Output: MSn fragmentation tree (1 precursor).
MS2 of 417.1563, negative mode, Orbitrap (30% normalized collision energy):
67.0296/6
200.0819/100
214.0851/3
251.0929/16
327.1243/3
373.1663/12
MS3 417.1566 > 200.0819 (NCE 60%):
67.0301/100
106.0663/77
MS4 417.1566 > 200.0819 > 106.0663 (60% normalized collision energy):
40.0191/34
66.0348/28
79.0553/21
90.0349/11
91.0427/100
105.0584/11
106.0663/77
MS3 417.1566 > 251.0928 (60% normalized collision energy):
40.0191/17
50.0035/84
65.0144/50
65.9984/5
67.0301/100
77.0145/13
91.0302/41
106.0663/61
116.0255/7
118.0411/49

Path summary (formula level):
C23H21N4O4- -(C12H11NO3)-> C11H10N3O- -(C4H2N2O)-> C7H8N-
C23H21N4O4- -(C9H10O3)-> C14H11N4O-
1. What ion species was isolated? [M-H]-
2. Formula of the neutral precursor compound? C23H22N4O4
3. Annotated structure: CCOc1ccccc1C1C=C(C(=O)O)Nc2c(C(=O)Nc3cccc(C)c3)cnn21
